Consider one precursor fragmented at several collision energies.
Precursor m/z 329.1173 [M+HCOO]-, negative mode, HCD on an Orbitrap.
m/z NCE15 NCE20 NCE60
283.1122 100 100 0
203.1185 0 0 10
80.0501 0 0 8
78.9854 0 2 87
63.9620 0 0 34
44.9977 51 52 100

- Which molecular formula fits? C13H20N2O3S
- Top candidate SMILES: Cc1[nH]ccc1C(=O)N1CCCC(S(C)(=O)=O)CC1
